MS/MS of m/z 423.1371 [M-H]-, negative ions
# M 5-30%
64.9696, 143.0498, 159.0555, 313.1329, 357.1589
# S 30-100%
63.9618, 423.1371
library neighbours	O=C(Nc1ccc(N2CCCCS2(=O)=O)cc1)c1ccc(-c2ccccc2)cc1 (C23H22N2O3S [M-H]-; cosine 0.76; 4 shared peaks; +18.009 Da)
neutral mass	424.1457
formula	C23H24N2O4S
fragments	357.1589 C23H21N2O2-; 313.1329 C21H17N2O-; 159.0555 C9H7N2O-; 64.9696 HO2S-; 63.9618 O2S-
groups	amide, aniline nitrogen, sulfonamide, benzene ring
smiles	CCOc1ccc2ccccc2c1C(=O)Nc1ccc(N2CCCCS2(=O)=O)cc1
instrument	Orbitrap ID-X
collision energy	stepped or merged NCE 20/30/60
